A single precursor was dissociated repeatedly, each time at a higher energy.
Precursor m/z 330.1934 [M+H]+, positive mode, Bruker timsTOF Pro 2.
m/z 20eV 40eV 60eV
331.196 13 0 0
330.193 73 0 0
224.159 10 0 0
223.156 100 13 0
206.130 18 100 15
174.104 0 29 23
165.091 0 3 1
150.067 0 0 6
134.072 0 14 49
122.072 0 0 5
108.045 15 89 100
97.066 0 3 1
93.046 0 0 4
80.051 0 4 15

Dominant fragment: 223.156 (C11H19N4O+) at low energy, 108.045 (C6H6NO+) at high energy.
1. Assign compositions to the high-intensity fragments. 223.156 C11H19N4O+; 206.130 C11H16N3O+; 174.104 C10H12N3+; 134.072 C7H8N3+; 108.045 C6H6NO+; 80.051 C5H6N+
2. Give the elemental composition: C17H23N5O2
3. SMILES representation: COC1CC(CNC(=O)c2c[nH]cc2C)N(c2cc(C)ncn2)C1
